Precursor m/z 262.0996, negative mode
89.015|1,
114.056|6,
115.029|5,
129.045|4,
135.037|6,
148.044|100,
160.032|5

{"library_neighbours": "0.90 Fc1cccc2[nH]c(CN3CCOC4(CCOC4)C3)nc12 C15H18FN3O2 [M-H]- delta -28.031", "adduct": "[M-H]-", "candidate_formulas": "C13H14FN3O2 (-0.5 ppm), C8H15ClFN7 (+2.8 ppm), C9H10FN9 (+9.7 ppm); 17 CHNOPSFCl formulas within 10 ppm", "formula": "C13H14FN3O2", "fragments": "160.032 C8H3FN3-, 148.044 C8H5FN2-, 135.037 C7H4FN2-, 129.045 C8H5N2-, 115.029 C7H3N2-, 114.056 C5H8NO2-", "groups": "carboxylic acid; tertiary amine; benzene ring; pyrrolidine; imidazole; aryl fluoride", "smiles": "C(=O)(O)C1CCCN1Cc1nc2c(F)cccc2[nH]1", "instrument": "Bruker timsTOF Pro 2", "collision_energy": "60 eV", "ccs": "157.7"}
